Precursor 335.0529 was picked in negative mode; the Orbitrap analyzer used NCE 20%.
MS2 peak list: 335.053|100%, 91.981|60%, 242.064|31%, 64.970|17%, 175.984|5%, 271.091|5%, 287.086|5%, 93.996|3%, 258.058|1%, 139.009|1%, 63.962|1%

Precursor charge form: [M-H]-
State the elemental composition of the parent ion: C15H15N2O3S2-
Which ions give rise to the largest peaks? 242.064 C14H12NOS-, 91.981 CH2NO2S-, 64.970 HO2S-
What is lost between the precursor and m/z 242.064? CH3NO2S
State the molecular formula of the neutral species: C15H16N2O3S2
Functional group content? amide; sulfonamide; benzene ring; thiophene
SMILES: c1(C)cccc2c1N(C(=O)c1cc(S(=O)(=O)NC)cs1)CC2
